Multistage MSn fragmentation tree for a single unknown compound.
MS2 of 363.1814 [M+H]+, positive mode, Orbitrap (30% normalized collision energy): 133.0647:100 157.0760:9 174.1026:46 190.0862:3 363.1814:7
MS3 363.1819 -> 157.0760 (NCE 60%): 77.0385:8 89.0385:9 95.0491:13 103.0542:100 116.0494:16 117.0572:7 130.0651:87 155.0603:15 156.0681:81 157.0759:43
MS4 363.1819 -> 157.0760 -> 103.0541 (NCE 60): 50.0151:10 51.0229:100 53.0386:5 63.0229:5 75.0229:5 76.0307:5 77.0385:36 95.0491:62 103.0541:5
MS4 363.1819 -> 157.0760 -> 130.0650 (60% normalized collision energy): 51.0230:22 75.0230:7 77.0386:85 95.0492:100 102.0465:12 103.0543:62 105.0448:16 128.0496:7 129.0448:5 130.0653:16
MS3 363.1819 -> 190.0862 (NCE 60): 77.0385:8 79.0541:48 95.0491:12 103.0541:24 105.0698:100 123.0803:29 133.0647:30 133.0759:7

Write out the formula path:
C21H23N4O2+ -(C11H14N2O2)-> C10H9N2+ -(C2H2N2)-> C8H7+
C21H23N4O2+ -(C11H14N2O2)-> C10H9N2+ -(CHN)-> C9H8N+
C21H23N4O2+ -(C10H11N3)-> C11H12NO2+
Which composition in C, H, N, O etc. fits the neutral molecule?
C21H22N4O2
Proposed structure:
Cc1cc(C)cc(C(=O)NCC(=O)NCc2ccccc2-n2ccnc2)c1
